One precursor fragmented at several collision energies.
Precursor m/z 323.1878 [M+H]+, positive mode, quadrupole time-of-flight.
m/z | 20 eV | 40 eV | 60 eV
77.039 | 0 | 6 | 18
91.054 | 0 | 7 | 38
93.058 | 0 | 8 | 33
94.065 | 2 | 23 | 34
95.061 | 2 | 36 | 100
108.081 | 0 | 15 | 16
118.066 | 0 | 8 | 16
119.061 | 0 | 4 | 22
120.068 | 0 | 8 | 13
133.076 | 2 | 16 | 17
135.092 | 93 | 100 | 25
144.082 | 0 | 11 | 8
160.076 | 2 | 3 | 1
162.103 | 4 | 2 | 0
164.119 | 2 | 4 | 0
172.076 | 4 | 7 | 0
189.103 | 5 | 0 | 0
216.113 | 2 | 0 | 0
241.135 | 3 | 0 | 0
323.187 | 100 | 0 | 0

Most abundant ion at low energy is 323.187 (C19H23N4O+); at high energy it is 95.061 (C5H7N2+).
Dominant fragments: 144.082 C10H10N+, 135.092 C8H11N2+, 133.076 C8H9N2+, 120.068 C7H8N2+, 119.061 C7H7N2+, 118.066 C8H8N+, 108.081 C7H10N+, 95.061 C5H7N2+. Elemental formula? C19H22N4O. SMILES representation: c1cc(-c2cc(CN3CCCC3c3cnn(C)c3)on2)ccc1C.
